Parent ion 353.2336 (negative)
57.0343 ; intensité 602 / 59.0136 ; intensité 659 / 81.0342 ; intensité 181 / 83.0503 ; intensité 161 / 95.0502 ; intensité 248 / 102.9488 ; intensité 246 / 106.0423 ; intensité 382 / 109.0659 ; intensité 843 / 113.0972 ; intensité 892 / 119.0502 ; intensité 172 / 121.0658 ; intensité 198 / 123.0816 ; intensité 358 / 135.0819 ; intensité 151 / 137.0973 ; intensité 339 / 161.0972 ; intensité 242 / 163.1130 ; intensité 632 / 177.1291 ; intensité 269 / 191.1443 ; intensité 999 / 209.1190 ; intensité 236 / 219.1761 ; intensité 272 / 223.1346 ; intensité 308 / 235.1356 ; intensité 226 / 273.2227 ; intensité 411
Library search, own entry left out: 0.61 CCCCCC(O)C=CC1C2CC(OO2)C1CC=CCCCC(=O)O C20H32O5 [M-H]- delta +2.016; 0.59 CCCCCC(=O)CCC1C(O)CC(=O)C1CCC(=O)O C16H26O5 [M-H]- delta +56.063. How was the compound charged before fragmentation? [M-H]-. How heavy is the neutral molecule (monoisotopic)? 354.2406. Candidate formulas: C16H30F4N4 (+0.6 ppm), C20H34O5 (+0.7 ppm), C21H30N4O (-3.1 ppm); 13 CHNOPSFCl formulas within 5 ppm. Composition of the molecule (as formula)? C20H34O5. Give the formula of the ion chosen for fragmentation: C20H33O5-. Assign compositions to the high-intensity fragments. 191.1443 C13H19O-; 113.0972 C7H13O-; 109.0659 C7H9O-. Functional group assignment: carboxylic acid; ketone; alcohol. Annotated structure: CCCCCC(O)C=CC1C(O)CC(=O)C1CCCCCCC(=O)O. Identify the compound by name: alprostadil. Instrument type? Orbitrap ID-X. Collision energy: NCE 60%.
